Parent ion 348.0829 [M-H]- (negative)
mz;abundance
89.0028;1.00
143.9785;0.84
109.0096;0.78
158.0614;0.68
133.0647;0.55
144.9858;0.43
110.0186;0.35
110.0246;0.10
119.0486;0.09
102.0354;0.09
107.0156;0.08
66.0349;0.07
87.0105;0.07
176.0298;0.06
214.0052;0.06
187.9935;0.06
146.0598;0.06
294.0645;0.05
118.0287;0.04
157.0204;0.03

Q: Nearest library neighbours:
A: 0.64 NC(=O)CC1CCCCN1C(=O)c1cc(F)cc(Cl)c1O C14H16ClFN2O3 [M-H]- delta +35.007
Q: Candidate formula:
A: C18H17ClFNO3
Q: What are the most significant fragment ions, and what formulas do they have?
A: 158.0614 C10H8NO-; 144.9858 C6H3ClFO-; 143.9785 C6H2ClFO-; 133.0647 C9H9O-; 119.0486 C8H7O-; 109.0096 C6H2FO-; 89.0028 C6HO-; 66.0349 C4H4N-
Q: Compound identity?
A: 2-chloro-4-fluoro-6-[3-(2-methoxyphenyl)pyrrolidine-1-carbonyl]phenol
Q: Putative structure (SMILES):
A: COc1ccccc1C1CCN(C(=O)c2cc(F)cc(Cl)c2O)C1
Q: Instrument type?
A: Bruker timsTOF Pro 2
Q: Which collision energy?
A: 60 eV
Q: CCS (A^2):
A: 181.3
